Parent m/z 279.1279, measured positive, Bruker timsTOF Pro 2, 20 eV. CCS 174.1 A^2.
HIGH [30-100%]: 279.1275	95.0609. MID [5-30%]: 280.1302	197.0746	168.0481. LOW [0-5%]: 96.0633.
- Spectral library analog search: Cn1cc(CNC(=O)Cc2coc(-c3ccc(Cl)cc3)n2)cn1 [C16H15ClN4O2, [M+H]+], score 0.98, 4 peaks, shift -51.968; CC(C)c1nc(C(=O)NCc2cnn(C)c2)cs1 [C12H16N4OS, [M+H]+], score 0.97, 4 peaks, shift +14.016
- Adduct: [M+H]+
- What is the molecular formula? C13H18N4OS
- Major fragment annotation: 197.0746 C9H13N2OS+, 168.0481 C8H10NOS+, 95.0609 C5H7N2+
- SMILES: Cn1nccc1CNC(=O)c1csc(C(C)(C)C)n1
